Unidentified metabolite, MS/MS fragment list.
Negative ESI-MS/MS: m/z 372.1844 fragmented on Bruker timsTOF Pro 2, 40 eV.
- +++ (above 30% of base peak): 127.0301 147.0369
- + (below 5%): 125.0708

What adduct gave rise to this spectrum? [M-H]-
Write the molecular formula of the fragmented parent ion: C19H23FN5O2-
Note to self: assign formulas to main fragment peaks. 147.0369 C8H4FN2-, 127.0301 C8H3N2-
Which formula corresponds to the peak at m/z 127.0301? C8H3N2-
Based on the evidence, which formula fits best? C19H24FN5O2
Which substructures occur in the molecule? amide; urea; benzene ring; piperidine; aryl fluoride
Annotated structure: CC(C)(C)NC(=O)N1CCC(NC(=O)c2cc3nccnc3cc2F)CC1
